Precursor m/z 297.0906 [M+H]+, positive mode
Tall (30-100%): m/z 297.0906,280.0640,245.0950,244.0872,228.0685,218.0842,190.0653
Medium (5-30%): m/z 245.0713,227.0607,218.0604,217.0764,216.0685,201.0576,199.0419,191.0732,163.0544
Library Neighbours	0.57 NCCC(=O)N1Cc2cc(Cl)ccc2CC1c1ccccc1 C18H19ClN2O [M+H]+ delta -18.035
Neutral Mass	296.0829
Candidate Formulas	C11H10F2N6O2 (0.0 ppm), C16H13ClN4 (+1.5 ppm), C13H14ClFN4O (-2.3 ppm), C16H15F3S (-4.5 ppm); 24 CHNOPSFCl formulas within 5 ppm
Formula	C16H13ClN4
Precursor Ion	C16H14ClN4+
Fragments	245.0950 C16H11N3+; 244.0872 C16H10N3+; 228.0685 C16H8N2+
Smiles	n1cc(-c2cnc(N)c(-c3ccc(Cl)cc3)c2)ccc1N
Instrument	Orbitrap ID-X, MSn scans merged into one pseudo-MS2
Collision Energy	merged NCE 20/40/60
